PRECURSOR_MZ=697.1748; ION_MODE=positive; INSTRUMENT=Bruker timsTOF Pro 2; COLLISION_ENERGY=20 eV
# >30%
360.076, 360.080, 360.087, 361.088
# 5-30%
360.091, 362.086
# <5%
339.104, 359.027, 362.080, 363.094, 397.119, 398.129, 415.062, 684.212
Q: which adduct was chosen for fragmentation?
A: [2M+Na]+
Q: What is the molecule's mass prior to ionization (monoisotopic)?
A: 337.0926
Q: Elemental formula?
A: C17H14F3NO3
